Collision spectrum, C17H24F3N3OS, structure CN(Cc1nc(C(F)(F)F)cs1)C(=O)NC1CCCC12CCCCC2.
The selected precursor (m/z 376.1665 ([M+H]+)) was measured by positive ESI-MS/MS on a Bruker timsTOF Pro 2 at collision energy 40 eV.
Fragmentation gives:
-----
197.0360 16.8 (C6H8F3N2S+)
153.9937 100.0 (C4H3F3NS+)
133.9873 9.7 (C4H2F2NS+)
95.0863 2.5 (C7H11+)
81.0705 3.9 (C6H9+)
-----
Collision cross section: 186.9
